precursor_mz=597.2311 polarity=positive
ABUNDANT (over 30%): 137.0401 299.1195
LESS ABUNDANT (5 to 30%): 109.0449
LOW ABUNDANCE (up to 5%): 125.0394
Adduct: [2M+H]+
Neutral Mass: 298.1118
Formula: C17H15FN2O2
Fragments: 299.1195 C17H16FN2O2+, 137.0401 C8H6FO+, 109.0449 C7H6F+
Diagnostic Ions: 109.0449 = fluorobenzyl
Groups: amide, lactam, benzene ring, aryl fluoride
Smiles: C1CN(C(=O)c2ccc(F)cc2C)c2ccccc2C(=O)N1
Name: 1-(4-fluoro-2-methylbenzoyl)-2,3,4,5-tetrahydro-1H-1,4-benzodiazepin-5-one
Instrument: Bruker timsTOF Pro 2
Collision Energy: 20/40/60 eV combined
Ccs: 232.2
